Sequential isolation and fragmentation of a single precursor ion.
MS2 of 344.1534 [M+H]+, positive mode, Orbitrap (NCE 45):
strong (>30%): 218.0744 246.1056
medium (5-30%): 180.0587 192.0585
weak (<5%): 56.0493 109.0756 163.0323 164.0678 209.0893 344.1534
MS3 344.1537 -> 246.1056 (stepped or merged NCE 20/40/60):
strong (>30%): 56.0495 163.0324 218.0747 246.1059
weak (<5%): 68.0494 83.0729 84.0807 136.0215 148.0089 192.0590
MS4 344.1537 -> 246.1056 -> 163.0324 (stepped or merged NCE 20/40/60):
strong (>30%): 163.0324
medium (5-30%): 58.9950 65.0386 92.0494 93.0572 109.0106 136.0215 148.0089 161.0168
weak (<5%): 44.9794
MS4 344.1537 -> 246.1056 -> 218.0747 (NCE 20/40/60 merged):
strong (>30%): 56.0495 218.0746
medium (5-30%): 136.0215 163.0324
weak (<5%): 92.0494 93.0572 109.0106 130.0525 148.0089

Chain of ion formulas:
C17H22N5OS+ -(C4H6N2O)-> C13H16N3S+ -(C5H9N)-> C8H7N2S+
C17H22N5OS+ -(C4H6N2O)-> C13H16N3S+ -(C2H4)-> C11H12N3S+
{"formula": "C17H21N5OS", "smiles": "CCc1nc(C2CCCCN2c2ncnc3sc(C)c(C)c23)no1"}
